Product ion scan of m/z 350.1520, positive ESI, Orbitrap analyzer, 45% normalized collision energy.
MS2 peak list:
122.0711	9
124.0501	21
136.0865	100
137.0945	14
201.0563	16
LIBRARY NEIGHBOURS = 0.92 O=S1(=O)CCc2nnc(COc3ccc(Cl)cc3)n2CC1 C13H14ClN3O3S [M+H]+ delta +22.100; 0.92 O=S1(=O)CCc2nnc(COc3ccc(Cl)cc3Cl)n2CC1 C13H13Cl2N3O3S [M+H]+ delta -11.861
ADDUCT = [M+H]+
CANDIDATE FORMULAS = C18H24NO4P (+1.2 ppm), C17H23N3O3S (-3.7 ppm), C11H22F3N3O6 (-3.9 ppm), C15H17F2N7O (-4.4 ppm); 31 CHNOPSFCl formulas within 5 ppm
FORMULA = C17H23N3O3S
PRECURSOR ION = C17H24N3O3S+
FRAGMENTS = 201.0563 C7H11N3O2S+; 137.0945 C7H11N3+; 136.0865 C7H10N3+; 124.0501 C5H6N3O+; 122.0711 C6H8N3+
SMILES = Cc1ccc(C(C)C)c(OCc2nnc3n2CCS(=O)(=O)CC3)c1
